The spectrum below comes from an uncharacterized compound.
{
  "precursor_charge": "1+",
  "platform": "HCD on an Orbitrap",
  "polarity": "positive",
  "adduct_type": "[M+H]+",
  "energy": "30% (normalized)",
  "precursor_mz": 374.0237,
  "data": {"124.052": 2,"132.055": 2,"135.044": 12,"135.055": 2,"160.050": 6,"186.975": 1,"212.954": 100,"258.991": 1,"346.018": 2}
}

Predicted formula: C15H12BrN5O2
Structure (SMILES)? COc1ccc(Br)c(C(=O)Nc2cccc(-c3nn[nH]n3)c2)c1
